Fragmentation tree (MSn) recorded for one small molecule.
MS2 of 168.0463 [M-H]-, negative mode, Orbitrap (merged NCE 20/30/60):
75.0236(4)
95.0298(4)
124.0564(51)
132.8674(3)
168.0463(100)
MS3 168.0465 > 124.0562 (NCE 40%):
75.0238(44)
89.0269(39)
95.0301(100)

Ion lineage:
C8H7FNO2- -(CO2)-> C7H7FN-
Chemical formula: C8H8FNO2
Propose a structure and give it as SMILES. O=C(O)CNc1cccc(F)c1
